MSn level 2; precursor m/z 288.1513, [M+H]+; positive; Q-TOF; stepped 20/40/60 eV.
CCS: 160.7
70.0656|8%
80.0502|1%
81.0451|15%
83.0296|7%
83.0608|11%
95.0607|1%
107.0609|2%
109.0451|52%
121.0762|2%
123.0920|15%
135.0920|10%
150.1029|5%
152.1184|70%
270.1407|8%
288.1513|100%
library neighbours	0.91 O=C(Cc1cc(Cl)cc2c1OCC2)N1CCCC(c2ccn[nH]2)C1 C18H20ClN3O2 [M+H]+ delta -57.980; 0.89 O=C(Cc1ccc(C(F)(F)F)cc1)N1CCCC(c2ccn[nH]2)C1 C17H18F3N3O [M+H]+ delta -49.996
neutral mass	287.1434
formula	C16H18FN3O
precursor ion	C16H19FN3O+
fragments	270.1407 C16H17FN3+; 152.1184 C8H14N3+; 135.0920 C8H11N2+; 123.0920 C7H11N2+; 109.0451 C7H6F+; 83.0608 C4H7N2+; 81.0451 C4H5N2+; 70.0656 C4H8N+
smiles	O=C(Cc1cccc(F)c1)N1CCCC(c2ccn[nH]2)C1
